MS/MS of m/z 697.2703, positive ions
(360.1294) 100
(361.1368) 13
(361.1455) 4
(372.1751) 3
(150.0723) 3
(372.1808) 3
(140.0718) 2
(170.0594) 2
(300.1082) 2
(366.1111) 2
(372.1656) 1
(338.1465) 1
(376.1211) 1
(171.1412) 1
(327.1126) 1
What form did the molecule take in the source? [2M+Na]+. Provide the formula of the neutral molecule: C17H18F3N3O. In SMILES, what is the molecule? Cc1ccc2cccc(C(=O)N3CC(N)CCC3C(F)(F)F)c2n1. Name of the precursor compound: 1-(2-methylquinoline-8-carbonyl)-6-(trifluoromethyl)piperidin-3-amine. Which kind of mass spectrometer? Bruker timsTOF Pro 2. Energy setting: 60 eV. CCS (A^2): 247.6.
